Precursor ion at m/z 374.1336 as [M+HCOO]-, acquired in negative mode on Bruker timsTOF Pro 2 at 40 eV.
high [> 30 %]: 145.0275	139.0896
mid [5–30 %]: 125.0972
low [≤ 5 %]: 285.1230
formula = C15H18F3N3O2
fragments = 145.0275 C7H4F3-
smiles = NC(=O)NCC1CCCCN1C(=O)c1cccc(C(F)(F)F)c1
name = ({1-[3-(trifluoromethyl)benzoyl]piperidin-2-yl}methyl)urea
